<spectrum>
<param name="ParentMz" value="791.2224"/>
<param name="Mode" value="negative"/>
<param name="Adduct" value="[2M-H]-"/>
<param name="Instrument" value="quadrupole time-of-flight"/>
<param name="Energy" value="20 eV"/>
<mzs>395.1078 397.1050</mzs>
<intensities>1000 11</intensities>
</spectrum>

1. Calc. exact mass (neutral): 396.1144
2. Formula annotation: C21H20N2O4S
